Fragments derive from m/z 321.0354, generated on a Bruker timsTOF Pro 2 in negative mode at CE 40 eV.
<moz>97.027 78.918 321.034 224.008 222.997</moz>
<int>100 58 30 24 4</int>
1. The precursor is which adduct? [M-H]-
2. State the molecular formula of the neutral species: C13H15BrN4O
3. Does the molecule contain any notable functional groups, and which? aniline nitrogen, benzene ring, aryl bromide
4. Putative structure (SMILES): O=c1nc(CN2CCCCc3cc(Br)ccc32)[nH][nH]1
5. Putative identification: 5-[(7-bromo-2,3,4,5-tetrahydro-1H-1-benzazepin-1-yl)methyl]-2,3-dihydro-1H-1,2,4-triazol-3-one
